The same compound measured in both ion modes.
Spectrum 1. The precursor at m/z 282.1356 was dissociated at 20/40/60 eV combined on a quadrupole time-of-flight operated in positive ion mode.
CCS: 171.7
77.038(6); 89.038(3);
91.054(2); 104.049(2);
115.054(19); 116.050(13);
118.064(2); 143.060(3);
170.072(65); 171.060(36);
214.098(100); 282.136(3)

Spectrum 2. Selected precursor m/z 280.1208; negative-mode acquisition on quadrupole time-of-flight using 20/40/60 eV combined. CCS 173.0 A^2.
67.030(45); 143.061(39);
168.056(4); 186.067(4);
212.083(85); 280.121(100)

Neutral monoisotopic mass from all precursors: 281.1283 from 282.1356 as [M+H]+, 281.1281 from 280.1208 as [M-H]-.
FORMULA	C15H15N5O
FRAGMENTS	from the [M-H]- precursor, 212.083 C12H10N3O-; 186.067 C10H8N3O-; 168.056 C10H6N3-; 143.061 C9H7N2-; 67.030 C3H3N2-
SMILES	O=C(NCCn1ccnc1)c1cc(-c2ccccc2)[nH]n1
